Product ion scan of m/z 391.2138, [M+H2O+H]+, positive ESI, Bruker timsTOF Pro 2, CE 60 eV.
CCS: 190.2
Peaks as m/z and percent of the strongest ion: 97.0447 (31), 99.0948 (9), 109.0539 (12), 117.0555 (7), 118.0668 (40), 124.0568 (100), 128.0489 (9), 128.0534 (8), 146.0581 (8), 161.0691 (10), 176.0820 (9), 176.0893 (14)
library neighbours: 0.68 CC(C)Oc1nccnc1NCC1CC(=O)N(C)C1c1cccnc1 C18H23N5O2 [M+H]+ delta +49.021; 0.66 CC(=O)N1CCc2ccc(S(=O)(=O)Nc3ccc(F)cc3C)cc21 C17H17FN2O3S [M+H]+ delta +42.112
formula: C20H25FN4O2
precursor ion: C20H28FN4O3+
groups: amide, tertiary amine, benzene ring, pyridine, pyrrolidine, aryl fluoride
smiles: CN(C)Cc1cc(OC2CCN(C(C(N)=O)c3ccc(F)cc3)C2)ccn1
